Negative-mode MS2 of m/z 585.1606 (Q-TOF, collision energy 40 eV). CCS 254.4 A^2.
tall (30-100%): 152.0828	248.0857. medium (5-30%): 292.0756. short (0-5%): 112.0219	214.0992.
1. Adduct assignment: [2M-H]-
2. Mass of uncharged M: 293.0834
3. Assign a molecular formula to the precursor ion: C26H29N6O6S2-
4. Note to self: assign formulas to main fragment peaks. 152.0828 C7H10N3O-
5. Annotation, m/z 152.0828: C7H10N3O-
6. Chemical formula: C13H15N3O3S
7. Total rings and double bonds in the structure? 8
8. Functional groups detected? carboxylic acid; amide; thiophene; pyrazole
9. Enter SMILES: CCCc1cc(C(=O)NCc2ccc(C(=O)O)s2)[nH]n1
